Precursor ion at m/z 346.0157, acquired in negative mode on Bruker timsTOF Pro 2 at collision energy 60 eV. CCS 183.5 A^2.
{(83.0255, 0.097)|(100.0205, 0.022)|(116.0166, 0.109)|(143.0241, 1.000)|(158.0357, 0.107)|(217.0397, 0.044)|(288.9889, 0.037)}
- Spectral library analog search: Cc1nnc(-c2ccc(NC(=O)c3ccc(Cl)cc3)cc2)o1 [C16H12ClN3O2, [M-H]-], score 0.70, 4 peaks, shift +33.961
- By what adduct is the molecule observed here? [M-H]-
- Neutral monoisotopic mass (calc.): 347.0228
- State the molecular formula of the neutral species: C16H11Cl2N3O2
- Parent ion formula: C16H10Cl2N3O2-
- Main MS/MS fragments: 158.0357 C8H4N3O-, 143.0241 C8H3N2O-, 83.0255 C3H3N2O-
- Canonical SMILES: O=C(Nc1ccc(-c2nnc(C)o2)cc1)c1ccc(Cl)cc1Cl
- Which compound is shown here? 2,4-dichloro-N-[4-(5-methyl-1,3,4-oxadiazol-2-yl)phenyl]benzamide
